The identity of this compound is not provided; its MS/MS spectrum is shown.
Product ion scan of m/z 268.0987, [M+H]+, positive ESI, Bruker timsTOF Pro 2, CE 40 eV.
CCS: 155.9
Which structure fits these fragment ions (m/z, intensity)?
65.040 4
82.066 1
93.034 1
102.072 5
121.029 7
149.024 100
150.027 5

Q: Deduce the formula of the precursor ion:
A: C13H15FNO4+
Q: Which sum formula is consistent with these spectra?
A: C13H14FNO4
Q: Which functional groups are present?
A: amide; alcohol; benzene ring; pyrrolidine
Q: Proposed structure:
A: O=C(c1cccc2c1OCO2)N1CC(F)CC1CO
